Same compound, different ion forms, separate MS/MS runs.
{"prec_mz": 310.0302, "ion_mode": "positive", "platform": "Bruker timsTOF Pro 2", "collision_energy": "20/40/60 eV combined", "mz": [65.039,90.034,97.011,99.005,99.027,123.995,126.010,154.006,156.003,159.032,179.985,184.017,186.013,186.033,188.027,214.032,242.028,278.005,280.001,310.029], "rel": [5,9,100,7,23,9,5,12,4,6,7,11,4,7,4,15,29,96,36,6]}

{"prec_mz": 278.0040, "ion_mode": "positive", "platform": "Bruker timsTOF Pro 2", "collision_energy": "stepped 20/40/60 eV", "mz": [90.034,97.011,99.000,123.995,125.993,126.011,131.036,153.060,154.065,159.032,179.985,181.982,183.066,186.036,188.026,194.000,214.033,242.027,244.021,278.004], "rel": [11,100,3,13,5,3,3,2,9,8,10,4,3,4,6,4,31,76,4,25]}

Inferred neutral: 309.0229 from 310.0302 as [M+H]+; 309.0229 from 278.0040 as [M+H-CH3OH]+
- What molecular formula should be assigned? C14H12ClNO3S
- Give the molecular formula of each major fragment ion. from the [M+H]+ precursor, 278.005 C13H9ClNO2S+, 242.028 C13H8NO2S+, 214.032 C12H8NOS+, 99.027 C5H7S+, 97.011 C5H5S+
- Canonical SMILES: COC(=O)c1ccc(Cl)c(NC(=O)Cc2cccs2)c1
